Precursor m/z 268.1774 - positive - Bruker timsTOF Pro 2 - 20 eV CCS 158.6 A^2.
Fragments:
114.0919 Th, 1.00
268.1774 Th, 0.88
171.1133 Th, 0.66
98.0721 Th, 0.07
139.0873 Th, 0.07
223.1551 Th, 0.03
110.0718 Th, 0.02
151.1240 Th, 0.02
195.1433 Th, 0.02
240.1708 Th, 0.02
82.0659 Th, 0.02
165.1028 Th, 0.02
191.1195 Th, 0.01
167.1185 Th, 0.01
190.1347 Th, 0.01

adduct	[M+H]+
neutral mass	267.1695
formula	C12H21N5O2
rdbe	5
smiles	CCn1nncc1CN1CCCC1(COC)C(N)=O
